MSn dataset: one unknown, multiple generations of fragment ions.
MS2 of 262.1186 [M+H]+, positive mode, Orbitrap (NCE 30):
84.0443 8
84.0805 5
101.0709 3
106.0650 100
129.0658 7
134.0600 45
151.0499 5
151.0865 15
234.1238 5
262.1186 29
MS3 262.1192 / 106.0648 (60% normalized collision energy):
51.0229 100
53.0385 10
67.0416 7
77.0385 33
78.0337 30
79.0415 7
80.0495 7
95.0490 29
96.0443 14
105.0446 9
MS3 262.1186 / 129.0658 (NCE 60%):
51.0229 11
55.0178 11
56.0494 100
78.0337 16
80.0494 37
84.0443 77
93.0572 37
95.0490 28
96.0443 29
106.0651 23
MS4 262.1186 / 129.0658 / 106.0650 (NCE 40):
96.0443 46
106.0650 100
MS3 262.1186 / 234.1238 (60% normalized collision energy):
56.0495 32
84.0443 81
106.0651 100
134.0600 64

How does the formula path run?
C13H16N3O3+, minus C6H8N2O3 gives C7H8N+
C13H16N3O3+, minus C8H7NO gives C5H9N2O2+
C13H16N3O3+, minus CO gives C12H16N3O2+
Formula	C13H15N3O3
Smiles	O=C1CCC(NC(=O)CCc2cccnc2)C(=O)N1
